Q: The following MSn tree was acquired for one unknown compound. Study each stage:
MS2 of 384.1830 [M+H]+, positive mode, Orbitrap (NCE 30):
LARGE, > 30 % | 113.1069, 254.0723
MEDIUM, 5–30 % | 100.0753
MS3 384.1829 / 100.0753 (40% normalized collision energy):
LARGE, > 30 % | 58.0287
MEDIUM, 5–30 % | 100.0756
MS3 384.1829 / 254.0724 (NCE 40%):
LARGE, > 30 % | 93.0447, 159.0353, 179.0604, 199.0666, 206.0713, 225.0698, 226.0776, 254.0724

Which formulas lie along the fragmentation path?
C20H23FN5O2+, minus C15H13FN4O gives C5H10NO+
C20H23FN5O2+, minus C6H14N2O gives C14H9FN3O+
- Predicted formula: C20H22FN5O2
- Elucidated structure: c1(-n2ncc(C(=O)N(C)CCCC(=O)NC)c2-n2cccc2)ccccc1F
